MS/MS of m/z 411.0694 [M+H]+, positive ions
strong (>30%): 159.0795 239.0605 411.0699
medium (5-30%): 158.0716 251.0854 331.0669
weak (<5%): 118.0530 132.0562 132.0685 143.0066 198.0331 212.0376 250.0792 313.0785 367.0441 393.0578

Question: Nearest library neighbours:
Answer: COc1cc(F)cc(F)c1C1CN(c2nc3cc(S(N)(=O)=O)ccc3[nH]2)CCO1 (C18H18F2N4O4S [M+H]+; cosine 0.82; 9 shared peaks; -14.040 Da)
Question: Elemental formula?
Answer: C17H16ClFN4O3S
Question: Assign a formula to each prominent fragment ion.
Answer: 198.0331 C7H8N3O2S+; 158.0716 C9H8N3+
Question: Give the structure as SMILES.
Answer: NS(=O)(=O)c1ccc2[nH]c(N3CCOC(c4ccc(F)cc4Cl)C3)nc2c1
Question: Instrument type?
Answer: Bruker timsTOF Pro 2
Question: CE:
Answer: 20/40/60 eV combined
Question: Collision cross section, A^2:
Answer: 199.5
